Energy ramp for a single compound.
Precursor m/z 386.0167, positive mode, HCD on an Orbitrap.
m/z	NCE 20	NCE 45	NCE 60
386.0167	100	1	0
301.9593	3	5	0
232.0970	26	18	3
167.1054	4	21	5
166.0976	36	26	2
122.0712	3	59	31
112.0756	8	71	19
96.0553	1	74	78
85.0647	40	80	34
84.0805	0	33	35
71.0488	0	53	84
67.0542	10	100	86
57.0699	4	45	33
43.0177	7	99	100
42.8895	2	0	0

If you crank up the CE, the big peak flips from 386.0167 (C14H17BrN3O3S+) to 43.0177 (C2H3O+).
The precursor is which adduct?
[M+H]+
What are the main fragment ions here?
167.1054 C8H13N3O+; 166.0976 C8H12N3O+; 122.0712 C6H8N3+; 96.0553 C4H6N3+; 85.0647 C5H9O+; 71.0488 C4H7O+; 67.0542 C5H7+; 57.0699 C4H9+
From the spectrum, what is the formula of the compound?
C14H16BrN3O3S
Structural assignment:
O=S(=O)(Nc1cnn(CC2CCCO2)c1)c1cccc(Br)c1
